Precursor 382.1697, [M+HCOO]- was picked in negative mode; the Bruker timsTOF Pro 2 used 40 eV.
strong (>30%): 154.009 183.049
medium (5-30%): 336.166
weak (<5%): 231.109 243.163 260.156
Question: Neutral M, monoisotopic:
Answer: 337.1712
Question: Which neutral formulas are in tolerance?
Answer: C18H27NO3S (+1.0 ppm), C16H24FN5S (-6.4 ppm), C15H31NO3S2 (-9.0 ppm); 30 CHNOPSFCl formulas within 10 ppm
Question: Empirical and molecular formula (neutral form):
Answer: C18H27NO3S
Question: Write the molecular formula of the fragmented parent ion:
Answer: C19H28NO5S-
Question: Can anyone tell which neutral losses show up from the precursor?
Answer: CH2O2 (formic acid from the adduct) to 336.166
Question: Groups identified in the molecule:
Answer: amide, sulfone, benzene ring
Question: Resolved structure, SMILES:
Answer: CCS(=O)(=O)c1ccc(CC(=O)NC2C(C)CCCC2C)cc1
